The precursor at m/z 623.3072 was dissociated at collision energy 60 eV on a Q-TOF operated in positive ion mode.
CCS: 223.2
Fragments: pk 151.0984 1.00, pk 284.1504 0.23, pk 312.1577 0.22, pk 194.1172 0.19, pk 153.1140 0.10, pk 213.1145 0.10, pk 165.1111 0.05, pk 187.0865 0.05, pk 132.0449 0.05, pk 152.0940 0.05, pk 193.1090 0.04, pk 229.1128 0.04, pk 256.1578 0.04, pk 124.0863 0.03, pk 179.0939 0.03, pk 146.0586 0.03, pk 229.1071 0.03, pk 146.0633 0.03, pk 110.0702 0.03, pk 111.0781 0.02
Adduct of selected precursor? [2M+H]+. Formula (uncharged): C15H17N7O. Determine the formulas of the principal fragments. 312.1577 C15H18N7O+; 193.1090 C9H13N4O+; 179.0939 C8H11N4O+; 153.1140 C7H13N4+; 151.0984 C7H11N4+; 124.0863 C6H10N3+. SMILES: CCc1nnc2n1CCN(C(=O)Cn1nnc3ccccc31)C2. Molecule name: 2-(1H-1,2,3-benzotriazol-1-yl)-1-{3-ethyl-5H,6H,7H,8H-[1,2,4]triazolo[4,3-a]pyrazin-7-yl}ethan-1-one.
